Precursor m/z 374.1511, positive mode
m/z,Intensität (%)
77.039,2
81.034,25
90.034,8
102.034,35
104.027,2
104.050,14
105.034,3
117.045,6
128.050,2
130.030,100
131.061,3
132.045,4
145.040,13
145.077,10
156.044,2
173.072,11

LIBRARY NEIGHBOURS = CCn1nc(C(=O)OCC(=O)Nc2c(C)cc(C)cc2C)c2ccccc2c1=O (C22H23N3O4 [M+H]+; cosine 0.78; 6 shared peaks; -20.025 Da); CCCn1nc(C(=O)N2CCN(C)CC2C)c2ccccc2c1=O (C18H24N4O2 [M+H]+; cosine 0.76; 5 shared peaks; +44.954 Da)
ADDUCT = [M+H]+
FORMULA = C22H19N3O3
SMILES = CCn1nc(C(=O)N(Cc2ccco2)c2ccccc2)c2ccccc2c1=O
INSTRUMENT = Bruker timsTOF Pro 2
COLLISION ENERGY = 60 eV
CCS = 185.2
